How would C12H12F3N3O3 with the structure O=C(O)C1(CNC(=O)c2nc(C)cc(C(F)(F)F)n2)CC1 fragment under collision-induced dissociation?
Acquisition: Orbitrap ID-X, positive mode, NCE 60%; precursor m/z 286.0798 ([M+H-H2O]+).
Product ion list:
43.0177 9 C2H3O+
45.0333 8 C2H5O+
53.0383 97 C4H5+
55.0177 6 C3H3O+
79.0538 8
81.0331 13 C5H5O+
99.0437 8 C5H7O2+
136.0369 6
141.0257 8 C6H3F2N2+
161.0319 16 C6H4F3N2+
179.0428 100
207.0376 5
